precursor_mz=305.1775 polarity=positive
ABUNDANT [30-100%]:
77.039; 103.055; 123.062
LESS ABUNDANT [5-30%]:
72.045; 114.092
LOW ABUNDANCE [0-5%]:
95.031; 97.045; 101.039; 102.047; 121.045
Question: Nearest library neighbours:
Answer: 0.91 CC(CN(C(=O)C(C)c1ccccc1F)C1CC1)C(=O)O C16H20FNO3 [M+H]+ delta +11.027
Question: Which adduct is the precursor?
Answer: [M+H]+
Question: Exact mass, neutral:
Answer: 304.1699
Question: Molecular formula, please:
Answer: C16H21FN4O
Question: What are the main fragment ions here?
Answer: 123.062 C8H8F+; 114.092 C6H12NO+; 77.039 C6H5+
Question: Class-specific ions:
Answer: 77.039 = phenyl
Question: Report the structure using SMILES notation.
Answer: CCN(C(=O)CCCn1cncn1)C(C)c1ccc(F)cc1
Question: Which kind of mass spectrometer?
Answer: Bruker timsTOF Pro 2
Question: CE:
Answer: 60 eV
Question: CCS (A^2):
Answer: 170.5
